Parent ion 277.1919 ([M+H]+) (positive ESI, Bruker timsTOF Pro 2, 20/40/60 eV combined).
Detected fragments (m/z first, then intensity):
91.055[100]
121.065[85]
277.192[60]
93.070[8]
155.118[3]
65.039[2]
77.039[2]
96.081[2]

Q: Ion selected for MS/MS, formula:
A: C16H25N2O2+
Q: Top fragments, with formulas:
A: 121.065 C8H9O+, 93.070 C7H9+, 91.055 C7H7+
Q: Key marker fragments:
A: 91.055 = benzyl/tropylium; 77.039 = phenyl
Q: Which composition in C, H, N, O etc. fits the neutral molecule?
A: C16H24N2O2
Q: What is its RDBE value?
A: 6
Q: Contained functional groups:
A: amide; methoxy; tertiary amine; benzene ring
Q: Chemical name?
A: 2-{1-[(2-methoxyphenyl)methyl]azepan-4-yl}acetamide
Q: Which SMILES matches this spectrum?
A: COc1ccccc1CN1CCCC(CC(N)=O)CC1
